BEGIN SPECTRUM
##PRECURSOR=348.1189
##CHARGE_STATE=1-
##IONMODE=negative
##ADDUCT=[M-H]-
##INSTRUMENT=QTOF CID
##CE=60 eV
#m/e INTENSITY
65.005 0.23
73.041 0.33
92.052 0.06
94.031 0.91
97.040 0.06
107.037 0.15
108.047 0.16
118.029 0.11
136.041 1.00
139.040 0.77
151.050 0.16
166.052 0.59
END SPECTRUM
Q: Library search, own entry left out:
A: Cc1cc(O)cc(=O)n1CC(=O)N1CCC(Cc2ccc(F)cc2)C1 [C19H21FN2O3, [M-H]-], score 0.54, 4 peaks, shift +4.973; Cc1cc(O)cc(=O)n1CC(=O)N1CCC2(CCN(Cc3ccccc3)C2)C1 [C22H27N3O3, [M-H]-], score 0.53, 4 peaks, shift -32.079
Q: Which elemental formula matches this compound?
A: C16H19N3O6
Q: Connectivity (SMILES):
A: COC(=O)c1cc(CNC(=O)CNC(=O)NCc2ccco2)oc1C
Q: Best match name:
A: methyl 5-{[2-({[(furan-2-yl)methyl]carbamoyl}amino)acetamido]methyl}-2-methylfuran-3-carboxylate
